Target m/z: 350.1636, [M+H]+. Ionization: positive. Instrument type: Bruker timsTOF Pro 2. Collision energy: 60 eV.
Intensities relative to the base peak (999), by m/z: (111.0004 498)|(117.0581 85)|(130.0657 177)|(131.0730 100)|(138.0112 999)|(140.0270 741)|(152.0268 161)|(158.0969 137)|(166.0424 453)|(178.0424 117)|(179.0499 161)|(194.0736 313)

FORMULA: C18H24ClN3O2
SMILES: CN(CCN1C(=O)CCC1=O)C1CCN(c2ccc(Cl)cc2)CC1
